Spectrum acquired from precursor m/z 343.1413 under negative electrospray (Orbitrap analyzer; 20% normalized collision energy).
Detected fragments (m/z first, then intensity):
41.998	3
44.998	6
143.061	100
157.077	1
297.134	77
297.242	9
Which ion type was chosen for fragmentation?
[M+HCOO]-
MONOISOTOPIC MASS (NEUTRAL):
298.1430
So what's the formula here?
C16H18N4O2
Class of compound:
Organic acids and derivatives > Carboxylic acids and derivatives > Amino acids, peptides, and analogues
What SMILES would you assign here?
N1(C(=O)CNC(=O)Nc2ccc3cnccc3c2)CCCC1
